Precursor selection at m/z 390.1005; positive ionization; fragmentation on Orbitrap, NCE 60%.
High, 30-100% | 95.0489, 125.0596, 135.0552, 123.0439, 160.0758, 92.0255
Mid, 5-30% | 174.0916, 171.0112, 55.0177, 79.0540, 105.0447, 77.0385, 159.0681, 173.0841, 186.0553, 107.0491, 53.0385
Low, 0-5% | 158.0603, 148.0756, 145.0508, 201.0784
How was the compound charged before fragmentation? [M+H]+
Which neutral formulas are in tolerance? C19H19NO6S (-0.2 ppm), C15H21ClF4NO2P (-0.6 ppm), C14H17ClF5N3O2 (+0.7 ppm), C20H15N5O2S (-3.7 ppm), C13H22Cl2F5NO2 (-4.0 ppm); 73 CHNOPSFCl formulas within 5 ppm
Top-ranked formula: C19H19NO6S
What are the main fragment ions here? 174.0916 C11H12NO+; 171.0112 C7H7O3S+; 160.0758 C10H10NO+; 95.0489 C6H7O+; 92.0255 C6H4O+
Product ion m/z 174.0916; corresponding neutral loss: C8H8O5S
Which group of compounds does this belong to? Organoheterocyclic compounds > Indoles and derivatives > Indolyl carboxylic acids and derivatives
Functional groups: carboxylic acid; methoxy; benzene ring; indole
Compound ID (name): Indeglitazar
Structure, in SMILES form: O(C)c1ccc(S(=O)(=O)n2cc(CCC(=O)O)c3cc(OC)ccc32)cc1
